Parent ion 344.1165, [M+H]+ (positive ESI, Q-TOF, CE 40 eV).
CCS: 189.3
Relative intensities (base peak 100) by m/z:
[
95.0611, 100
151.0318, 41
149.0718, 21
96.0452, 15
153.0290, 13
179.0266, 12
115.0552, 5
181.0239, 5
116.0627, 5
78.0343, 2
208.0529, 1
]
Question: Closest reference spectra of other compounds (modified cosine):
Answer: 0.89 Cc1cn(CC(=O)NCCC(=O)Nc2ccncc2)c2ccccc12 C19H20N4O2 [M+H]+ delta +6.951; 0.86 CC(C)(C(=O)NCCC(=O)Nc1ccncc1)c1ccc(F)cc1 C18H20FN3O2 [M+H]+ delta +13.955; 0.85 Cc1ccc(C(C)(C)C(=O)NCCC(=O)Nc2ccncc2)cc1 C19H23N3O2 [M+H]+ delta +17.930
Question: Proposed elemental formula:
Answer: C18H18ClN3O2
Question: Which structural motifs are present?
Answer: amide, benzene ring, pyridine, aryl chloride
Question: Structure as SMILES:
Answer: O=C(CCNC(=O)C1(c2ccc(Cl)cc2)CC1)Nc1ccncc1
